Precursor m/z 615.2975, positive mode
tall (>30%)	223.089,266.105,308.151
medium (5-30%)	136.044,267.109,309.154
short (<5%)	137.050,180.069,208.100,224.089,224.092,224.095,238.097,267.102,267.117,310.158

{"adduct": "[2M+H]+", "formula": "C14H18FN5O2", "fragments": "308.151 C14H19FN5O2+; 266.105 C11H13FN5O2+", "smiles": "CCOCC(=O)Nc1ccc(-c2nnnn2C(C)C)c(F)c1", "instrument": "Bruker timsTOF Pro 2", "collision_energy": "stepped 20/40/60 eV", "ccs": "248.0"}
